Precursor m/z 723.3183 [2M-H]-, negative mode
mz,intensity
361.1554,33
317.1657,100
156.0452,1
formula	C22H22N2O3
name	1-[2-(1H-indol-3-yl)acetyl]-4-phenylpiperidine-4-carboxylic acid
smiles	O=C(Cc1c[nH]c2ccccc12)N1CCC(C(=O)O)(c2ccccc2)CC1
instrument	Bruker timsTOF Pro 2
collision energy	stepped 20/40/60 eV
ccs	264.7
